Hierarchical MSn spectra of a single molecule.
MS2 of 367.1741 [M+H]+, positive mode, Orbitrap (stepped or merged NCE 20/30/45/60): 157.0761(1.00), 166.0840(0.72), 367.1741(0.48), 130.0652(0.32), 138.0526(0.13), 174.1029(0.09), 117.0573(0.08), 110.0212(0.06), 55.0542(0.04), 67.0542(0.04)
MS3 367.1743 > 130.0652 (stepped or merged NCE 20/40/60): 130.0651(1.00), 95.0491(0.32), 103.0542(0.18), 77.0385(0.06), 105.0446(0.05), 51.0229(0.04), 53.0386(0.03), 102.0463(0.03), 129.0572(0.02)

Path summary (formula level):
C18H22F3N4O+ -(C9H14F3N3O)-> C9H8N+
Formula: C18H21F3N4O
Smiles: C1(C(=O)NCc2ccccc2-n2cccn2)CCCN(CC(F)(F)F)C1
